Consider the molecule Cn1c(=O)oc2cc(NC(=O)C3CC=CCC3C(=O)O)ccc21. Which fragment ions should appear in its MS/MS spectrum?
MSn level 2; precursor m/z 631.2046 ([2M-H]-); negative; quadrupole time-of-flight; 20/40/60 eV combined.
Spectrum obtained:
Intense [>30%]: [315.0995 [C16H15N2O5-]]
Moderate [5-30%]: [148.0281 [C7H4N2O2-] 151.0404 [C8H7O3-] 163.0517 [C8H7N2O2-] 271.1086 [C15H15N2O3-] 297.0876 [C16H13N2O4-]]
Faint [<5%]: [107.0498 [C7H7O-] 269.0931 [C15H13N2O3-]]
